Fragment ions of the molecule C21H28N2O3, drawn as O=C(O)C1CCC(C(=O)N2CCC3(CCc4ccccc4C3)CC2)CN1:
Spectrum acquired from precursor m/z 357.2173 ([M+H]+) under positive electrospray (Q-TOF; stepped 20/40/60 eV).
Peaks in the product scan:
strong (>30%): 357.2179 202.1595
medium (5-30%): 311.2121 98.0604 128.0704 82.0657 228.1386
weak (<5%): 129.0704 256.1697 200.1437 110.0605 214.1594 143.0861 117.0702
